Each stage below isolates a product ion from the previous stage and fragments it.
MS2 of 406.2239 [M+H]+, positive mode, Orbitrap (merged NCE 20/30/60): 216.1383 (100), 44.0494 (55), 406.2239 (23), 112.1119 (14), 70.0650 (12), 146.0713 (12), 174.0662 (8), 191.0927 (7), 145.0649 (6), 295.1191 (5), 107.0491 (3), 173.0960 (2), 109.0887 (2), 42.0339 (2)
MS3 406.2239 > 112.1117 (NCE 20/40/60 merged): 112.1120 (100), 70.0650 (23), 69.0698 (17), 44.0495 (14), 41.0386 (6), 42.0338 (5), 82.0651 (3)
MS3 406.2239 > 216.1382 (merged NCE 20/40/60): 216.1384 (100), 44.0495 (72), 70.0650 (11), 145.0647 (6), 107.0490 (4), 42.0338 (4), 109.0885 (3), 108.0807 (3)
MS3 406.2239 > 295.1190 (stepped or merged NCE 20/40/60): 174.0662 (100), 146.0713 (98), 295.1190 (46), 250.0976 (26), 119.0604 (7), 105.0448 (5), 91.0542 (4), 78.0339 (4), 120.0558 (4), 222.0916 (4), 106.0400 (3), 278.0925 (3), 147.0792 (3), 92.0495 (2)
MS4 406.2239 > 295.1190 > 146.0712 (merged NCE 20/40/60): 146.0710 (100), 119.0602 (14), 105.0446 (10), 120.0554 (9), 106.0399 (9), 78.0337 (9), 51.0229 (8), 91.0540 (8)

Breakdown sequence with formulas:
C23H28N5O2+ -(C16H14N4O2)-> C7H14N+
C23H28N5O2+ -(C9H10N4O)-> C14H18NO+
C23H28N5O2+ -(C7H13N)-> C16H15N4O2+ -(C8H7NO2)-> C8H8N3+
FORMULA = C23H27N5O2
SMILES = c1(C)[nH]nc2nc(C)cc(C(=O)NC3CC4(CCN(C)CC4)Oc4ccccc43)c12
